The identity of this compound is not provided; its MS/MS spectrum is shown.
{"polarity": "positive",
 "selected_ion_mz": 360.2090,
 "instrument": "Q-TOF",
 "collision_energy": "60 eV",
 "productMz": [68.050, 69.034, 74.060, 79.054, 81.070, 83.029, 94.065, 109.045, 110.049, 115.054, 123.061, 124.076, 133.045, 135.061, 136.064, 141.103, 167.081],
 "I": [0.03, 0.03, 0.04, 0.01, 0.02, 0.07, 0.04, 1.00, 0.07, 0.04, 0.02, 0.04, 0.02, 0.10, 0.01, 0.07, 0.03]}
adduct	[M+H]+
formula	C20H26FN3O2
smiles	O=C(NC1CN(C(=O)NC(c2ccccc2F)C2CCCC2)C1)C1CC1
name	N-[cyclopentyl(2-fluorophenyl)methyl]-3-cyclopropaneamidoazetidine-1-carboxamide
